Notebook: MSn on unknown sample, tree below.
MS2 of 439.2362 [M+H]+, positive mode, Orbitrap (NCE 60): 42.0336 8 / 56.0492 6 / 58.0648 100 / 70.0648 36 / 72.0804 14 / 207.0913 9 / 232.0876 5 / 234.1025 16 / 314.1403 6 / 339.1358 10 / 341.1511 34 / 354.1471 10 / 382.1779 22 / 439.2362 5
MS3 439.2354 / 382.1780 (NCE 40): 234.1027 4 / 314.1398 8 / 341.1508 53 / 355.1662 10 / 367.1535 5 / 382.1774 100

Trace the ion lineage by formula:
C25H27N8+, minus C3H7N gives C22H20N7+
Q: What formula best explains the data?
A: C25H26N8
Q: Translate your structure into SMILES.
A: c1cc(N2CCN(C)CC2)ccc1-c1cnc2[nH]c3c(C)nc(-c4cnn(C)c4)nc3c2c1
